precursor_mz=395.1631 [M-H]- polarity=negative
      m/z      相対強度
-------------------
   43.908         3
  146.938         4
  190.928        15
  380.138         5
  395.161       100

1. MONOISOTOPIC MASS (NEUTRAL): 396.1699
2. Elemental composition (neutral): C23H20N6O
3. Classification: Benzodiazines
4. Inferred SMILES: COc1cccc2c(NCc3ccccc3)nc(-n3c(N)nc4ccccc43)nc12
5. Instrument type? Orbitrap ID-X
6. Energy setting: 20% (normalized)
